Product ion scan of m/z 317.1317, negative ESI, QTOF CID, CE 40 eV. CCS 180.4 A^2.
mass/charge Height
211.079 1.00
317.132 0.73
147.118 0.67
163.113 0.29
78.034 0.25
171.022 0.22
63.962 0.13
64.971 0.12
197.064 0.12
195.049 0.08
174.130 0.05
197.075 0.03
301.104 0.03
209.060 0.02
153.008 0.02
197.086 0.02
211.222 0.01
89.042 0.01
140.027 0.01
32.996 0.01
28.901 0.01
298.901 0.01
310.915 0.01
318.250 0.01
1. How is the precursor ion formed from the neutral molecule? [M-H]-
2. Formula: C17H22N2O2S
3. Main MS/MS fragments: 211.079 C11H15O2S-; 197.064 C10H13O2S-; 195.049 C10H11O2S-; 147.118 C11H15-; 78.034 C5H4N-; 64.971 HO2S-; 63.962 O2S-
4. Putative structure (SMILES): Cc1ccc(C(C)(C)C)cc1S(=O)(=O)NCc1cccnc1
